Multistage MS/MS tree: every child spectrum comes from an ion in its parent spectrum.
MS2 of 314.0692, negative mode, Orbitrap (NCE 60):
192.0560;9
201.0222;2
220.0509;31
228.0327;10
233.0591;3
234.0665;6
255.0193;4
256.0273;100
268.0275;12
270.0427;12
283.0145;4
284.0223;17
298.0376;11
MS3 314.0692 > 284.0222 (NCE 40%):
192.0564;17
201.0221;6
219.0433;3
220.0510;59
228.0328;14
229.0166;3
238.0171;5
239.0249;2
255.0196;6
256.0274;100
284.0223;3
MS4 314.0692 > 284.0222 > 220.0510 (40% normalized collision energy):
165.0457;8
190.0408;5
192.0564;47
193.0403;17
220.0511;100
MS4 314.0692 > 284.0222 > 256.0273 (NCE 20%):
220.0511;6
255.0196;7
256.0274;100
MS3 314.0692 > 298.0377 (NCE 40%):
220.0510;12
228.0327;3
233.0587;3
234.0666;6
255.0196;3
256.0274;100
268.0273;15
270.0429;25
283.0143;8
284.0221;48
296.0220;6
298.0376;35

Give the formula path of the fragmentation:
C16H13ClN3O2- -(C2H6)-> C14H7ClN3O2- -(CO)-> C13H7ClN3O-
C16H13ClN3O2- -(CH4)-> C15H9ClN3O2-
Question: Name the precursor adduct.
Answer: [M-H]-
Question: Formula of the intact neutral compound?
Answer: C16H14ClN3O2
Question: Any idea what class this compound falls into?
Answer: Diazanaphthalenes / Benzodiazines
Question: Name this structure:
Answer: Tyrphostin
Question: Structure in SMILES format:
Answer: n1cnc2cc(OC)c(OC)cc2c1Nc1cccc(Cl)c1
